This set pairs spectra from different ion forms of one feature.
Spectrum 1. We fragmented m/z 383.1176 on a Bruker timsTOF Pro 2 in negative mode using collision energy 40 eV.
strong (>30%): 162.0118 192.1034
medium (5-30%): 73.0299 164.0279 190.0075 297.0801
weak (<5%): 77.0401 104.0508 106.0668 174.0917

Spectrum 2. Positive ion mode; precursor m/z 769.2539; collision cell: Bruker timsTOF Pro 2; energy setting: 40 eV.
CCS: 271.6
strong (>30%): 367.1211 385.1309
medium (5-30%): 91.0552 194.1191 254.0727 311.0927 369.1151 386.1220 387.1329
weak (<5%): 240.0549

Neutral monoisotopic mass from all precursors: 384.1249 from 383.1176 as [M-H]-; 384.1233 from 769.2539 as [2M+H]+.
FORMULA: C21H21ClN2O3
FRAGMENTS: from the [M-H]- precursor, 297.0801 C17H14ClN2O-; 192.1034 C11H14NO2-; 190.0075 C10H5ClNO-; 164.0279 C9H7ClN-; 162.0118 C9H5ClN-
NAME: 3-[N-benzyl-2-(6-chloro-1H-indol-3-yl)acetamido]-2-methylpropanoic acid
SMILES: CC(CN(Cc1ccccc1)C(=O)Cc1c[nH]c2cc(Cl)ccc12)C(=O)O
